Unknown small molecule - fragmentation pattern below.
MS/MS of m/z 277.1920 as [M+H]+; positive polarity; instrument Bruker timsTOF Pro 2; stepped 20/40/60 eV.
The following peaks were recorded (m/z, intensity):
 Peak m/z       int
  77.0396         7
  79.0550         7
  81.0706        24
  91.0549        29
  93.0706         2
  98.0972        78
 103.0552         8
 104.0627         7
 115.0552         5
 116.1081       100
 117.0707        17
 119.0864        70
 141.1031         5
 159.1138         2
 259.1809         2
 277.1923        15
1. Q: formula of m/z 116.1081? C6H14NO+
2. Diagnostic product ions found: 91.0549 = benzyl/tropylium; 77.0396 = phenyl
3. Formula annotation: C16H24N2O2
4. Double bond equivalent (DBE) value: 6
5. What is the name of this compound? 3-(2-hydroxycyclohexyl)-1-[1-(2-methylphenyl)ethyl]urea
6. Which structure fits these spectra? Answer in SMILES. Cc1ccccc1C(C)NC(=O)NC1CCCCC1O
